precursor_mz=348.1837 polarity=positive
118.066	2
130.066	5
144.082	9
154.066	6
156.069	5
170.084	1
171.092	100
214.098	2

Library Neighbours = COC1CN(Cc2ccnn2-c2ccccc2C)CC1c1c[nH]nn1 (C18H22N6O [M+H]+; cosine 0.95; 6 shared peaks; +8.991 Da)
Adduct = [M+H]+
Candidate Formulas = C12H25F4N5S (-0.7 ppm), C17H22FN5O2 (+1.9 ppm), C14H28F3NO3S (+6.4 ppm), C10H27FN5O5P (+8.8 ppm); 40 CHNOPSFCl formulas within 10 ppm
Formula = C17H22FN5O2
Groups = amide; urea; benzene ring; pyrazole
Smiles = c1cn(-c2ccccc2CNC(=O)NC(C)C(=O)NCCF)nc1C
Instrument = Bruker timsTOF Pro 2
Collision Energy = 40 eV
Ccs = 183.9
